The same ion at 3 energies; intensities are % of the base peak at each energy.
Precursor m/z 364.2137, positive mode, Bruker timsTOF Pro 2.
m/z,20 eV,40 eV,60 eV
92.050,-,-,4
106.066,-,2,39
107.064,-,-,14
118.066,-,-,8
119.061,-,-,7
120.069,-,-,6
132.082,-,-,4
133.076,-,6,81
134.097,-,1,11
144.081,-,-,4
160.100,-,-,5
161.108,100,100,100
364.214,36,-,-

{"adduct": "[M+H]+", "fragments": "161.108 C10H13N2+, 133.076 C8H9N2+", "formula": "C21H25N5O", "smiles": "OCCn1nc(-c2ccccc2)cc1NCc1ccc(N2CCCC2)nc1", "name": "2-[3-phenyl-5-({[6-(pyrrolidin-1-yl)pyridin-3-yl]methyl}amino)-1H-pyrazol-1-yl]ethan-1-ol"}
